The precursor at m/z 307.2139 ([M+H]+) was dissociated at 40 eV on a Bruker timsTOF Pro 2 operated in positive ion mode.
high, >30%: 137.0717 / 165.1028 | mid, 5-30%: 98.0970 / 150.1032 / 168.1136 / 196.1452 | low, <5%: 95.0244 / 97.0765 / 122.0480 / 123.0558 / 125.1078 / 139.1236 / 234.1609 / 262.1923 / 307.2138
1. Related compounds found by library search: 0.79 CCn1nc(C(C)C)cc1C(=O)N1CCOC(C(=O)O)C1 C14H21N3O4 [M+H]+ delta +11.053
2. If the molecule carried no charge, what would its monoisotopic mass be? 306.2056
3. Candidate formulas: C9H26N10S (+1.2 ppm), C15H31ClN2O2 (-2.6 ppm), C16H26N4O2 (+3.4 ppm), C9H23FN10O (+8.5 ppm), C21H26N2 (-9.7 ppm); 12 CHNOPSFCl formulas within 10 ppm
4. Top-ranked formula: C16H26N4O2
5. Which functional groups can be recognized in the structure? amide, pyrazole
6. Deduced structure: c1(C(C)C)cc(C(=O)N(C)C2(C(N)=O)CCCC2)n(CC)n1
